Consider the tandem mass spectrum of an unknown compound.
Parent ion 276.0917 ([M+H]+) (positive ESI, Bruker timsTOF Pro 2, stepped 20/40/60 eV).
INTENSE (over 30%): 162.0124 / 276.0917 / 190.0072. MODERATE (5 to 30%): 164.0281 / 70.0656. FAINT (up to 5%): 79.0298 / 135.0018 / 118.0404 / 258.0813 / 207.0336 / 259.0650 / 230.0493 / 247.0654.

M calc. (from [M+H]+): 276.0917 - 1.0073 = 275.0844 Da
Of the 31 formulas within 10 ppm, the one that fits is C12H13N5OS (+1.2 ppm, RDBE 9).
Fragment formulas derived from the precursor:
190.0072 C8H4N3OS+, loss of C4H10N2
164.0281 C7H6N3S+, loss of C5H8N2O
162.0124 C7H4N3S+, loss of C5H10N2O
79.0298 C4H3N2+, loss of C8H11N3OS
70.0656 C4H8N+, loss of C8H6N4OS; pyrrolinium (proline/pyrrolidine immonium)
Cleavage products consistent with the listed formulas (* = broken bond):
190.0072 *C(=O)c1cnc(-c2ncccn2)s1
164.0281 *c1cnc(-c2ncccn2)s1
162.0124 *c1cnc(-c2ncccn2)s1
79.0298 *c1ncccn1
Spectrum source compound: O=C(NC1CCNC1)c1cnc(-c2ncccn2)s1, C12H13N5OS.
Note: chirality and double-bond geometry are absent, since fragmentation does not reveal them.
